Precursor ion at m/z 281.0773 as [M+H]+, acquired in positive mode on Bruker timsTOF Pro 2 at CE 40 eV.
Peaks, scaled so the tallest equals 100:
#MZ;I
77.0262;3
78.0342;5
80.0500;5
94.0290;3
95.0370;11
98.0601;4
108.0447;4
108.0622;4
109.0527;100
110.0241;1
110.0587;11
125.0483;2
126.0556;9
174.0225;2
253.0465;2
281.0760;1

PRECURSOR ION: C10H15F2N2O3S+
FRAGMENTS: 109.0527 C6H7NO+, 95.0370 C5H5NO+, 78.0342 C5H4N+
FORMULA: C10H14F2N2O3S
SMILES: CCN(CC(F)F)S(=O)(=O)c1ccc(OC)nc1
